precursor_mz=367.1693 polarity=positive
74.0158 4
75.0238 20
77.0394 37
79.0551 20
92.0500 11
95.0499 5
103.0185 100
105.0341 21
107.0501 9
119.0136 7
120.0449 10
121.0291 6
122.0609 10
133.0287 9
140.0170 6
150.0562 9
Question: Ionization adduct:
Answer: [M+H]+
Question: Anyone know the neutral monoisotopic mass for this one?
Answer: 366.1613
Question: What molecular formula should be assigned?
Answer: C18H26N2O4S
Question: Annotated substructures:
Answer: amide; methoxy; sulfonamide; benzene ring
Question: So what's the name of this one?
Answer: 3-(cyclopropylsulfamoyl)-N-(2,2-dimethylcyclopentyl)-4-methoxybenzamide
Question: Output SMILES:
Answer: COc1ccc(C(=O)NC2CCCC2(C)C)cc1S(=O)(=O)NC1CC1
Question: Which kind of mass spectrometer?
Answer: Bruker timsTOF Pro 2
Question: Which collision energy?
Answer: 60 eV
Question: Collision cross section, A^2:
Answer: 192.8
